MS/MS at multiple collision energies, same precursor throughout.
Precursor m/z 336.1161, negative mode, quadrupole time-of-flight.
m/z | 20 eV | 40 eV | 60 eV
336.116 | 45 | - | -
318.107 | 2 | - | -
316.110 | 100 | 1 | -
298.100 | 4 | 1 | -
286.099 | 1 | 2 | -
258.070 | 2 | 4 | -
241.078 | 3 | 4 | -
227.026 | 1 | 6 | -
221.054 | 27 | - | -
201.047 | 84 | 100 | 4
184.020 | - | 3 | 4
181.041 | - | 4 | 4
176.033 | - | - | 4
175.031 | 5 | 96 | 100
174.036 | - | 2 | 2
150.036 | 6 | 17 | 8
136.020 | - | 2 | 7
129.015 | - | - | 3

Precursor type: [M-H]-. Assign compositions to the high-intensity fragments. 316.110 C16H15FN3O3-; 221.054 C11H7F2N2O-; 201.047 C11H6FN2O-. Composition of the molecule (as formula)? C16H17F2N3O3. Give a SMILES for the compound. c1c(NC(=O)N(C)C(C)CO)ccnc1Oc1ccc(F)cc1F.
